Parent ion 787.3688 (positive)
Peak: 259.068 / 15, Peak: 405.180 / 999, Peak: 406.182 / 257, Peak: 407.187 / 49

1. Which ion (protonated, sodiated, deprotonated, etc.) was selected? [2M+Na]+
2. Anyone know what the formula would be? C22H26N2O4
3. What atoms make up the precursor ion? C44H52N4NaO8+
4. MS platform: Bruker timsTOF Pro 2
5. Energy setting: 40 eV
6. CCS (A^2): 292.2
